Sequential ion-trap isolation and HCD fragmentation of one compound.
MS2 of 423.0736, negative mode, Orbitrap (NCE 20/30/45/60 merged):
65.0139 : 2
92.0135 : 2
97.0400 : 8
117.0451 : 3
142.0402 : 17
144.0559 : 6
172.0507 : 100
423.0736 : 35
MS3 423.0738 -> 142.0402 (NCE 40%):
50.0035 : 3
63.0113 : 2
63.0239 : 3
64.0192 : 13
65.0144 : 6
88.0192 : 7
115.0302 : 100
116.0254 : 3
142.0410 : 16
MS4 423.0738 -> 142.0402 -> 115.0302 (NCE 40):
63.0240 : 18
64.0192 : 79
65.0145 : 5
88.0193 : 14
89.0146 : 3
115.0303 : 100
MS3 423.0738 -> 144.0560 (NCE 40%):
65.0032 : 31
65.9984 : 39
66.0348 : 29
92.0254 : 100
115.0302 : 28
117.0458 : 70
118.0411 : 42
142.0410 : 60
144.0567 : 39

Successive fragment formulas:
C18H14F3N4O3S- -(C10H10F3NO3S)-> C8H4N3- -(CHN)-> C7H3N2-
C18H14F3N4O3S- -(C10H8F3NO3S)-> C8H6N3-
Question: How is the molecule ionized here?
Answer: [M-H]-
Question: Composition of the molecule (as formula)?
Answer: C18H15F3N4O3S
Question: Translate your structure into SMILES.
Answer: O=S(=O)(NCCn1ccn2nc(-c3ccco3)cc12)c1ccc(C(F)(F)F)cc1
